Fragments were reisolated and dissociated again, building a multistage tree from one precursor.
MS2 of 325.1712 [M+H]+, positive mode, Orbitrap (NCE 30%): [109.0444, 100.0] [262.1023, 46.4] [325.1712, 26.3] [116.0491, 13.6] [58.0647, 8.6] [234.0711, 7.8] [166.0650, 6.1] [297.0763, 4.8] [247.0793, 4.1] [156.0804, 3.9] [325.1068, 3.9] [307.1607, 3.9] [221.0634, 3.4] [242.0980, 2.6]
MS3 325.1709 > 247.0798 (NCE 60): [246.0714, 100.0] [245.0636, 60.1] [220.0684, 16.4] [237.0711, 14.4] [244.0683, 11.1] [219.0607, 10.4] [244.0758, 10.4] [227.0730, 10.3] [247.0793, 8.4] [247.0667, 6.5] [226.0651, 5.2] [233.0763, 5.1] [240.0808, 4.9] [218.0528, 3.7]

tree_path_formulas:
C20H22FN2O+ -(C3H12NO)-> C17H10FN+
Formula	C20H21FN2O
Name	Escitalopram
Smiles	CN(C)CCCC1(c2ccc(F)cc2)OCc2cc(C#N)ccc21
